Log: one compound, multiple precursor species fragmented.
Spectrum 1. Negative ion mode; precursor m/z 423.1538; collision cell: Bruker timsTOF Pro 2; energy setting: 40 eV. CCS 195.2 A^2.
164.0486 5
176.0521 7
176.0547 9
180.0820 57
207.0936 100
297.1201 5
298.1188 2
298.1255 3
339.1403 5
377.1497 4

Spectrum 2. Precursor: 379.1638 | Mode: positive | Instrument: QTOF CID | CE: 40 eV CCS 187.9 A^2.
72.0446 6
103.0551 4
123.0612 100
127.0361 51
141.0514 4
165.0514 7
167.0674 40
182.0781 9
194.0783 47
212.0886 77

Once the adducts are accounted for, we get 378.1556 from 423.1538 as [M+HCOO]-, 378.1565 from 379.1638 as [M+H]+.
Q: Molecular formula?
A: C20H21F3N2O2
Q: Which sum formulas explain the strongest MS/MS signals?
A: from the [M+HCOO]- precursor, 377.1497 C20H20F3N2O2-; 297.1201 C18H15F2N2-; 207.0936 C11H12FN2O-; 176.0521 C10H7FNO-
Q: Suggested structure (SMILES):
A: Cc1ccc(CNC(=O)CN2CC(O)CC2c2cc(F)ccc2F)cc1F
